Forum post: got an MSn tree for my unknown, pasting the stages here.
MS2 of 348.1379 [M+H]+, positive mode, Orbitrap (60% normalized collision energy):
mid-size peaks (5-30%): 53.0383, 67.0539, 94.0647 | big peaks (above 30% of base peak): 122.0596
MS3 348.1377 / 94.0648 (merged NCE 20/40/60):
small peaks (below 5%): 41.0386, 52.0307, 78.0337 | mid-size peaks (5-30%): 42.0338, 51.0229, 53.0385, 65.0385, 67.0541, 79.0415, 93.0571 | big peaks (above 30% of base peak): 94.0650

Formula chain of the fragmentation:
C17H22N3O3S+, minus C11H14N2O3S gives C6H8N+
1. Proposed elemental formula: C17H21N3O3S
2. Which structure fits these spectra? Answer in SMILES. COc1ccc(CN2CCC(NS(=O)(=O)c3ccccc3)C2)cn1
3. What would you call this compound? N-{1-[(6-METHOXYPYRIDIN-3-YL)METHYL]PYRROLIDIN-3-YL}BENZENESULFONAMIDE
